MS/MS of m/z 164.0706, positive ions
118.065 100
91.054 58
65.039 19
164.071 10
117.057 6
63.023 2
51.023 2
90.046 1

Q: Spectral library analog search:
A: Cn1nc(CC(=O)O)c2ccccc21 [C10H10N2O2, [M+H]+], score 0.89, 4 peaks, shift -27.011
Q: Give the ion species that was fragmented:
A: [M+H]+
Q: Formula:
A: C9H9NO2
Q: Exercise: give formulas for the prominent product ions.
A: 118.065 C8H8N+, 117.057 C8H7N+, 91.054 C7H7+
Q: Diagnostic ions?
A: 91.054 = benzyl/tropylium
Q: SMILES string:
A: O=C(O)C1CNc2ccccc21
Q: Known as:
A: Indoline-3-carboxylic acid
Q: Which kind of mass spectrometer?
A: Orbitrap ID-X, MSn scans merged into one pseudo-MS2
Q: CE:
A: NCE 15/20/40/60 merged
